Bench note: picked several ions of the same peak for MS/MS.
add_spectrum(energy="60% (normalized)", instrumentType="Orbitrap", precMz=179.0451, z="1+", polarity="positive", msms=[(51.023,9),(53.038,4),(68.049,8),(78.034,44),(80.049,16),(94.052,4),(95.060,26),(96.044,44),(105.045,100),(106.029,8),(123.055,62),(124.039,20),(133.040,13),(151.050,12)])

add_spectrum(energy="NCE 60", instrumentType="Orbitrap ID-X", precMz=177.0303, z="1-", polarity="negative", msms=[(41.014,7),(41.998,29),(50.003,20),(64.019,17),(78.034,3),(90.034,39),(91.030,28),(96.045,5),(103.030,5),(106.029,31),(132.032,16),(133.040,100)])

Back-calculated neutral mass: 178.0378 from 179.0451 as [M+H]+, 178.0376 from 177.0303 as [M-H]-.
formula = C8H6N2O3
fragments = from the [M+H]+ precursor, 123.055 C6H7N2O+; 105.045 C6H5N2+; 96.044 C5H6NO+; 95.060 C5H7N2+; 78.034 C5H4N+
smiles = O=C1Cc2c(C(=O)O)ccnc2N1
